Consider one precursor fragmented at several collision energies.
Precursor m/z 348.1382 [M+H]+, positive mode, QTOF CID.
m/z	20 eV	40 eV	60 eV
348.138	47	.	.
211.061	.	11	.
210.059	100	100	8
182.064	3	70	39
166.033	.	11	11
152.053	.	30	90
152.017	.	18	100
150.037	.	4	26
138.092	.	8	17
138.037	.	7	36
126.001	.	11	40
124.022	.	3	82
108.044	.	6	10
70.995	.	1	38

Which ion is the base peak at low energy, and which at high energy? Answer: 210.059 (C10H12NO2S+) and 152.017 (C7H6NOS+), respectively.
Main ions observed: 210.059 C10H12NO2S+; 182.064 C9H12NOS+; 166.033 C8H8NOS+; 152.053 C8H10NS+; 152.017 C7H6NOS+; 150.037 C8H8NS+; 138.037 C7H8NS+; 126.001 C5H4NOS+. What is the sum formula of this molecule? C17H21N3O3S. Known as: N,4-dimethyl-2-(oxan-3-yl)-N-[(6-oxo-1,6-dihydropyridin-2-yl)methyl]-1,3-thiazole-5-carboxamide. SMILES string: Cc1nc(C2CCCOC2)sc1C(=O)N(C)Cc1cccc(=O)[nH]1.
